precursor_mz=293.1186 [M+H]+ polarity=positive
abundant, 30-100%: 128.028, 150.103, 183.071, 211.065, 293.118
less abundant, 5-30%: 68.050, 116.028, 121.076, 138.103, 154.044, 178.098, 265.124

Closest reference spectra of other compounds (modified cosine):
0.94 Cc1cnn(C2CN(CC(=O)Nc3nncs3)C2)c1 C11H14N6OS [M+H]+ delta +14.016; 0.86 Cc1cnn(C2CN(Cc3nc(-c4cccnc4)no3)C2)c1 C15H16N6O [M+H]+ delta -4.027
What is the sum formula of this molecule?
C12H16N6OS
Which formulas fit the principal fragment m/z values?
265.124 C11H17N6S+, 211.065 C8H11N4OS+, 183.071 C7H11N4S+, 178.098 C9H12N3O+, 150.103 C8H12N3+, 128.028 C4H6N3S+, 121.076 C7H9N2+, 68.050 C4H6N+
What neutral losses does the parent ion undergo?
CO (carbon monoxide) to 265.124
Proposed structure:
Cc1cnn(C2CN(CC(=O)Nc3nnc(C)s3)C2)c1
Which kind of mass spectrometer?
Bruker timsTOF Pro 2
CE:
20 eV
Collision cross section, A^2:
169.6
